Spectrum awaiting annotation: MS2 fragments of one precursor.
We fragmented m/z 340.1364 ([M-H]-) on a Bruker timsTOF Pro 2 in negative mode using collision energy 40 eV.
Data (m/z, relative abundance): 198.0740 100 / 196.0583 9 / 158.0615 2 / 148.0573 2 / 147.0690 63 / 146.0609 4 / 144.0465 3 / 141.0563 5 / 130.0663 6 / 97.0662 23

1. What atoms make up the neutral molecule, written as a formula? C17H21F2NO4
2. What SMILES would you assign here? C(C)(C)(CC(=O)O)CC(=O)N1CCCc2cc(OC(F)F)ccc21
